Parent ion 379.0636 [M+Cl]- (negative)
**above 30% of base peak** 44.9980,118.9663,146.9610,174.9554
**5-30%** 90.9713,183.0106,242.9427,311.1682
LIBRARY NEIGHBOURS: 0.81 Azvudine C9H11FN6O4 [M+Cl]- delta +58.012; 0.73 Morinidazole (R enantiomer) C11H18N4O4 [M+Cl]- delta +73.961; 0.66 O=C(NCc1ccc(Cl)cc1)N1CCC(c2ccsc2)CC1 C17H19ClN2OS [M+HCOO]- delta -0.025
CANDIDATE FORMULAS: C16H16N4O3S (-0.3 ppm), C13H17FN4O4S (-3.6 ppm), C16H19ClF2N2S (+4.8 ppm); 44 CHNOPSFCl formulas within 5 ppm
FORMULA: C16H16N4O3S
GROUPS: amide; imide; urea; benzene ring; piperidine; thiazole
SMILES: CN1C(=O)NC2(CCN(C(=O)c3ccc4ncsc4c3)CC2)C1=O
INSTRUMENT: Orbitrap ID-X, MSn scans merged into one pseudo-MS2
COLLISION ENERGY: stepped or merged NCE 20/30/40/60
